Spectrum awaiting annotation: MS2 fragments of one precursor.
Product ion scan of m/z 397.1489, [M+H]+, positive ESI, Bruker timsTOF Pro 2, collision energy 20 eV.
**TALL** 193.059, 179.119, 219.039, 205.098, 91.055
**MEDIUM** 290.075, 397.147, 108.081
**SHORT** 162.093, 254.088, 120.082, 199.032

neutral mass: 396.1409
precursor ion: C18H20F3N4O3+
formula: C18H19F3N4O3
rdbe: 10
groups: amide, methoxy, urea, benzene ring, pyridine, trifluoromethyl
smiles: COc1cc(C(F)(F)F)ncc1NC(=O)NCCC(=O)NCc1ccccc1
